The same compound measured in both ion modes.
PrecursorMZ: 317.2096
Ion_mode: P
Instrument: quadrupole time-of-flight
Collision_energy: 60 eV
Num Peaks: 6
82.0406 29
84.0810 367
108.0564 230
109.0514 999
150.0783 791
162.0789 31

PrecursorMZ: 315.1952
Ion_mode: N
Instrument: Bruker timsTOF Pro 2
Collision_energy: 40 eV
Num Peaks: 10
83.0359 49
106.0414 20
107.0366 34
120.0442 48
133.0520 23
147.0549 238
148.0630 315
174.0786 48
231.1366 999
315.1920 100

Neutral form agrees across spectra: 316.2023 from 317.2096 as [M+H]+, 316.2025 from 315.1952 as [M-H]-.
Q: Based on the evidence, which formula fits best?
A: C16H24N6O
Q: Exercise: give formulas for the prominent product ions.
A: from the [M+H]+ precursor, 162.0789 C7H8N5+, 150.0783 C6H8N5+, 84.0810 C5H10N+
Q: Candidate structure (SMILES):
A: Cc1cc(NC2CCN(C(=O)CC(C)C)CC2)n2ncnc2n1
